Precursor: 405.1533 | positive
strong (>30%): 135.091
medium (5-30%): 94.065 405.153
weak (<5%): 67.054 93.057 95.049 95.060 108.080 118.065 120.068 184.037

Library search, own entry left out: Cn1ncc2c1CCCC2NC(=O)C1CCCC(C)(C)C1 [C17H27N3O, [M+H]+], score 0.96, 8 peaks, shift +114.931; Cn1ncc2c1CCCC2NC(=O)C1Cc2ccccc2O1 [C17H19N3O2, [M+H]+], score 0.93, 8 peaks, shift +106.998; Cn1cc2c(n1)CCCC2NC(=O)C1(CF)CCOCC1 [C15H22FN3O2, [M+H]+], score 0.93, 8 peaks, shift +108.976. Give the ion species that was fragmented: [M+H]+. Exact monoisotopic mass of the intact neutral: 404.1460. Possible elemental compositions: C20H19F3N4O2 (0.0 ppm), C13H19F3N10S (-1.7 ppm), C24H27Cl2F (-3.4 ppm), C17H20N6O6 (+3.9 ppm); 77 CHNOPSFCl formulas within 5 ppm. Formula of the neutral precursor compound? C20H19F3N4O2. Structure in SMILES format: c1c(-c2nc(C(=O)NC3CCCc4nn(C)cc43)c(C)o2)cccc1C(F)(F)F. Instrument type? Orbitrap ID-X. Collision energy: merged NCE 20/30/60.
